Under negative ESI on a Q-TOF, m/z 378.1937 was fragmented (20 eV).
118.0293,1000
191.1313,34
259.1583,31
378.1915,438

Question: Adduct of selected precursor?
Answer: [M-H]-
Question: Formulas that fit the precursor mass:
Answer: C21H25N5O2 (+0.4 ppm), C13H29N7O4S (+2.1 ppm), C20H29NO6 (+3.9 ppm), C16H31FN3O4P (-7.0 ppm), C13H26FN7O5 (+8.0 ppm); 43 CHNOPSFCl formulas within 10 ppm
Question: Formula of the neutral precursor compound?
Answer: C21H25N5O2
Question: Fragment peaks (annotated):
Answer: 259.1583 C14H19N4O-; 191.1313 C10H15N4-; 118.0293 C7H4NO-
Question: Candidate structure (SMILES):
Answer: CC(C)(Oc1ccc(C#N)cc1)C(=O)N1CCCC(c2n[nH]c(C3CC3)n2)C1
